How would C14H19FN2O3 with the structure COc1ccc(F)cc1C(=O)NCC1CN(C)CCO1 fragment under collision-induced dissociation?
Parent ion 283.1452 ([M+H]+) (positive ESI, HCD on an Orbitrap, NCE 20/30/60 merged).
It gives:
283.146: 58
156.022: 5
153.035: 100
123.035: 11
114.091: 35
113.040: 12
110.016: 12
97.045: 12
